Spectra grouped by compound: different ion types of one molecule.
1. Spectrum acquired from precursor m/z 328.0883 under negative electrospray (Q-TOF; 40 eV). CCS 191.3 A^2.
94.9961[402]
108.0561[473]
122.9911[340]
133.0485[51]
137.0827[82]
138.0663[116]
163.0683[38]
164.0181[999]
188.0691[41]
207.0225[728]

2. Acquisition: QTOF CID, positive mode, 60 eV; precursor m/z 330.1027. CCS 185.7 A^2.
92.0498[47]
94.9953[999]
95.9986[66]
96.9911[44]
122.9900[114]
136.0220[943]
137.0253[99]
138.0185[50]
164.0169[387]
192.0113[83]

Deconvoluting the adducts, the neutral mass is 329.0956 from 328.0883 as [M-H]-; 329.0954 from 330.1027 as [M+H]+.
{"formula": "C15H15N5O2S", "fragments": "from the [M-H]- precursor, 207.0225 C9H7N2O2S-, 164.0181 C8H6NOS-, 137.0827 C6H9N4-, 108.0561 C5H6N3-", "smiles": "Cc1nc(-c2cc(C(=O)NCc3nc(C4CC4)n[nH]3)co2)cs1"}
